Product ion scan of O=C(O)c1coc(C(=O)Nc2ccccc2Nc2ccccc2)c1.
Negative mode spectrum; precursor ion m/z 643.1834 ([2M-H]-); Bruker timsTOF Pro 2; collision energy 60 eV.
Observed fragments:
m/z=130.066 | rel=100
m/z=209.072 | rel=19 | ion=C13H9N2O-
m/z=207.093 | rel=8
m/z=277.099 | rel=8 | ion=C17H13N2O2-
m/z=131.063 | rel=8
m/z=249.105 | rel=3 | ion=C16H13N2O-
m/z=157.041 | rel=3
m/z=158.061 | rel=3 | ion=C10H8NO-
